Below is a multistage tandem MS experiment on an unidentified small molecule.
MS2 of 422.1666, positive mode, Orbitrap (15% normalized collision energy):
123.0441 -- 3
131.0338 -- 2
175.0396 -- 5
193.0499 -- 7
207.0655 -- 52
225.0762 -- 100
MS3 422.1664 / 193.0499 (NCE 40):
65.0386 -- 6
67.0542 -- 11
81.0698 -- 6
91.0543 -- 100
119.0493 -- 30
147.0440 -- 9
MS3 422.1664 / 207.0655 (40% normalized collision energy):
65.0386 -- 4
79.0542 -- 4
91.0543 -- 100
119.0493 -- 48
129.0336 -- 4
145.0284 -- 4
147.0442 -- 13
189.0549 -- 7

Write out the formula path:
C17H28NO11+, minus C7H19NO7 gives C10H9O4+
C17H28NO11+, minus C6H17NO7 gives C11H11O4+
adduct	[M+NH4]+
formula	C17H24O11
class	Lipids and lipid-like molecules > Prenol lipids > Terpene glycosides
np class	Terpenoids; Monoterpenoids
smiles	C1(O)C=C(CO)C2C(OC3OC(CO)C(O)C(O)C3O)OC=C(C(=O)OC)C12
name	Deacetylasperulosidic acid methyl ester
main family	Rubiaceae
